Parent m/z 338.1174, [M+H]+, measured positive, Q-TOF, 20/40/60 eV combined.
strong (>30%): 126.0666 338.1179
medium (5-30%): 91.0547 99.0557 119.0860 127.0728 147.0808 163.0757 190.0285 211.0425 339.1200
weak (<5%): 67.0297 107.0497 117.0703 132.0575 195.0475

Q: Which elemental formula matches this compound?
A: C15H19N3O4S
Q: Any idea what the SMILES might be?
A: COc1cc(NS(=O)(=O)c2ccc3c(c2)CC(C)(C)O3)n(C)n1
